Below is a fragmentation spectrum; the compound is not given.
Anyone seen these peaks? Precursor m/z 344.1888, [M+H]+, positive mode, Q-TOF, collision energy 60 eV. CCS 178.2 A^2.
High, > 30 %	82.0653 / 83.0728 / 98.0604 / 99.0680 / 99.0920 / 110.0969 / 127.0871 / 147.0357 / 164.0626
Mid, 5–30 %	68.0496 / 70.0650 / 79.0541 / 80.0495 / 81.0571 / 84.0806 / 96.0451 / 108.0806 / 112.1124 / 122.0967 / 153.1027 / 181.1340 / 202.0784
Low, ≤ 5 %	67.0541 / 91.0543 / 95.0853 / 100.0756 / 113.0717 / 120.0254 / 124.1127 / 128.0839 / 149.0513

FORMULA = C18H22FN5O
SMILES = N(c1ncnc2ccc(F)cc12)C1CCN(C2CCN(C)C2=O)CC1
